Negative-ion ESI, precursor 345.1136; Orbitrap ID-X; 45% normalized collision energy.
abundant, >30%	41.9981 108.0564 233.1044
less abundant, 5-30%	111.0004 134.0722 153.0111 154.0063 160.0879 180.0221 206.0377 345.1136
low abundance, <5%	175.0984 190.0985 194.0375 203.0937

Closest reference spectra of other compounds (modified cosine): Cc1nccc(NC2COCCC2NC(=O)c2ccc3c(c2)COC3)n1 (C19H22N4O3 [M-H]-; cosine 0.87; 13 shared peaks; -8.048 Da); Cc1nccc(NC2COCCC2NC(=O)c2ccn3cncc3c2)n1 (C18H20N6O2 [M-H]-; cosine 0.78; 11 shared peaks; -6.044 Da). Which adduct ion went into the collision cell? [M-H]-. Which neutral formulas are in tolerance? C14H20ClFN4O3 (+0.2 ppm), C17H19ClN4O2 (+3.5 ppm), C20H23FS2 (-4.8 ppm); 44 CHNOPSFCl formulas within 5 ppm. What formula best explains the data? C17H19ClN4O2. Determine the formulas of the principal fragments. 233.1044 C11H13N4O2-, 206.0377 C11H9ClNO-, 154.0063 C7H5ClNO-, 108.0564 C5H6N3-, 41.9981 CNO-. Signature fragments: 41.9981 = cyanate. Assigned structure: Cc1nccc(NC2COCCC2NC(=O)c2ccc(Cl)cc2)n1. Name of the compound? 4-chloro-N-[(3S,4S)-3-[(2-methylpyrimidin-4-yl)amino]oxan-4-yl]benzamide.
